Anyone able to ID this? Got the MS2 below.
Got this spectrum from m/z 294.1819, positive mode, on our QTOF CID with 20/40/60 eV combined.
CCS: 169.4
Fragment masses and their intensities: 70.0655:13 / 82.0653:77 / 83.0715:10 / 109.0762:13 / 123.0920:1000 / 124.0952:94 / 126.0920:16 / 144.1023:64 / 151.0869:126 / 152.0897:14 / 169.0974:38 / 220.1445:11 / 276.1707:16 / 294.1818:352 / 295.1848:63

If [M+H]+ is correct, the neutral compound is 294.1819 - 1.0073 = 293.1746 Da.
Formula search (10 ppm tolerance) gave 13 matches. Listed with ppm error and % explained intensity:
C15H23N3O3 +2.3 ppm, 88%
C9H24N7O2P +5.8 ppm, 80%
C8H20FN9O2 +7.6 ppm, 80%
Taking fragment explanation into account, C15H23N3O3 ranks highest (+2.3 ppm; RDBE 6).
Working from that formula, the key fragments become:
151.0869 C8H11N2O+, loss of C7H13NO2
144.1023 C7H14NO2+, loss of C8H10N2O
123.0920 C7H11N2+, loss of C8H13NO3
82.0653 C5H8N+, loss of C10H16N2O3
Identified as Cc1nn(C)c(C)c1CC(=O)N(CC(C)C(=O)O)C1CC1 (molecular formula C15H23N3O3).
